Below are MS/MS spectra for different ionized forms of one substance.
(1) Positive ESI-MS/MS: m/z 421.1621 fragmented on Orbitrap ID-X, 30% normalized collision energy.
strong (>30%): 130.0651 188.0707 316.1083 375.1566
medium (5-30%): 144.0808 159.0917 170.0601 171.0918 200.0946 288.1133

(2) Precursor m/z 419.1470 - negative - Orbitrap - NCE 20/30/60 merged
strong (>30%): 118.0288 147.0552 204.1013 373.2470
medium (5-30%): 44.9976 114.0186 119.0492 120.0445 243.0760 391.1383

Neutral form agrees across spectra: 420.1548 from 421.1621 as [M+H]+, 420.1543 from 419.1470 as [M-H]-.
What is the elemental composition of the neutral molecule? C21H20N6O4. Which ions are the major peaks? from the [M+H]+ precursor, 375.1566 C20H19N6O2+, 188.0707 C11H10NO2+, 171.0918 C11H11N2+, 159.0917 C10H11N2+, 130.0651 C9H8N+. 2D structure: Cn1nnc(-c2ccc(OCC(=O)NC(Cc3c[nH]c4ccccc34)C(=O)O)cc2)n1.
